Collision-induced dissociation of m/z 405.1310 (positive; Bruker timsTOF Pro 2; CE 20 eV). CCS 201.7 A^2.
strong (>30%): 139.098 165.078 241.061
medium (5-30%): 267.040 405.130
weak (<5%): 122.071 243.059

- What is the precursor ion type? [M+H]+
- Neutral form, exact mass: 404.1231
- Major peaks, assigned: 267.040 C12H9F2N2OS+; 241.061 C11H11F2N2S+; 165.078 C7H9N4O+; 139.098 C6H11N4+; 122.071 C6H8N3+
- Note: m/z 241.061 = C11H11F2N2S+
- Which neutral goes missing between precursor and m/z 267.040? C6H10N4
- Molecular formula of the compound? C18H18F2N6OS
- Report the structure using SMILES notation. C(=O)(NCc1nnc2n1CCC2)Nc1nc(C)c(Cc2ccc(F)cc2F)s1
